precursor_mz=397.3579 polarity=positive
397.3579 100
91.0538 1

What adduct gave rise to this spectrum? [M]+. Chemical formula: C27H45N2+. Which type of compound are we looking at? Organoheterocyclic compounds > Azoles > Imidazoles. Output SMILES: CCCCCCCCCCCCCCCCn1cc[n+](Cc2ccccc2)c1C. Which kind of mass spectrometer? Orbitrap ID-X. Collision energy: 20% (normalized).
